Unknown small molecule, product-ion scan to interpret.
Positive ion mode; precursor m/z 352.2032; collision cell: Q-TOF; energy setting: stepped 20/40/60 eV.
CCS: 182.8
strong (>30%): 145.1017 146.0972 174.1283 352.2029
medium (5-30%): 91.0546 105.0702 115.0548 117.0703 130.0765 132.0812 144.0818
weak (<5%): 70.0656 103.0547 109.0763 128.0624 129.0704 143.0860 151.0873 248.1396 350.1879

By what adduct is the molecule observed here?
[M+H]+
Which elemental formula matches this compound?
C21H25N3O2
Best-matching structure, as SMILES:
CCC1Cc2ccccc2CN1CC(=O)Nc1cccc(NC(C)=O)c1
Substance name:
N-(3-acetamidophenyl)-2-(3-ethyl-1,2,3,4-tetrahydroisoquinolin-2-yl)acetamide
